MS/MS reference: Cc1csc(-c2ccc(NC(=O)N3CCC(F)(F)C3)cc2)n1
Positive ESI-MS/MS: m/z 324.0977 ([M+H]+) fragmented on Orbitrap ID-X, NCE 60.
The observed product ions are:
- Dominant: 73.0103 / 217.0430 [C11H9N2OS+]
- Intermediate: 44.9792 / 145.0394 [C8H5N2O+]
